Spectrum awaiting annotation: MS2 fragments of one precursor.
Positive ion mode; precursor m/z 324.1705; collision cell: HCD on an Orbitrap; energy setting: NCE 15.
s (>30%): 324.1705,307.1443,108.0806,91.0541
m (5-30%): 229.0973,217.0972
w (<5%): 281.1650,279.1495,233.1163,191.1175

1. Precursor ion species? [M+H]+
2. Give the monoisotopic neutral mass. 323.1634
3. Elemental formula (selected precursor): C19H22N3O2+
4. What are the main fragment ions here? 307.1443 C19H19N2O2+; 229.0973 C13H13N2O2+; 217.0972 C12H13N2O2+; 191.1175 C11H15N2O+; 108.0806 C7H10N+; 91.0541 C7H7+
5. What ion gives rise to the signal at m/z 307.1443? C19H19N2O2+
6. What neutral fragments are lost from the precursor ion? H3N (ammonia) to 307.1443
7. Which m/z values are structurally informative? 91.0541 = benzyl/tropylium
8. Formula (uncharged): C19H21N3O2
9. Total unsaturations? 11
10. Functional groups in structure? methoxy; urea; benzene ring; indole
11. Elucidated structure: COCCn1ccc2c(NC(=O)NCc3ccccc3)cccc21
